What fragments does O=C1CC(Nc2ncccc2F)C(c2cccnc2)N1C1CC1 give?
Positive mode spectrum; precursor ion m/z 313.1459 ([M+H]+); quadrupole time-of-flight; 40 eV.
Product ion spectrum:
91.0545	25
96.0246	6	C5H3FN+
113.0511	40	C5H6FN2+
117.0574	27
118.0654	100	C8H8N+
130.0654	5	C9H8N+
144.0687	14	C9H8N2+
145.0764	42	C9H9N2+
156.0806	6	C11H10N+
158.0836	7	C10H10N2+
160.0628	4	C9H8N2O+
173.0714	4	C10H9N2O+
173.1078	86	C11H13N2+
201.1025	19	C12H13N2O+
214.0779	8	C12H9FN3+
